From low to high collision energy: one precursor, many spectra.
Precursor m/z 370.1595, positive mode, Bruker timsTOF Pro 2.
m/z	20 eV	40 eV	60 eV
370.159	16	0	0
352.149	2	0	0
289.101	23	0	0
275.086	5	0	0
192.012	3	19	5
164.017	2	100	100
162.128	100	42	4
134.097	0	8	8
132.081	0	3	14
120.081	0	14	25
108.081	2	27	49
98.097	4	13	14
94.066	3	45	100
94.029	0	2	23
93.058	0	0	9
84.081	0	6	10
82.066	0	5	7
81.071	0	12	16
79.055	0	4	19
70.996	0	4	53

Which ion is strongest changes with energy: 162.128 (C11H16N+) at the low end, 94.066 (C6H8N+) at the high end.
Determine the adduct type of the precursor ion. [M+H]+. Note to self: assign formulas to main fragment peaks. 289.101 C15H17N2O2S+, 192.012 C9H6NO2S+, 164.017 C8H6NOS+, 162.128 C11H16N+, 132.081 C9H10N+, 120.081 C8H10N+, 108.081 C7H10N+, 98.097 C6H12N+. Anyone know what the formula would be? C20H23N3O2S. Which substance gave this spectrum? 2-[2-(furan-3-yl)-1,3-thiazol-4-yl]-1-[2-(1-methyl-1H-pyrrol-2-yl)azepan-1-yl]ethan-1-one. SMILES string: Cn1cccc1C1CCCCCN1C(=O)Cc1csc(-c2ccoc2)n1.
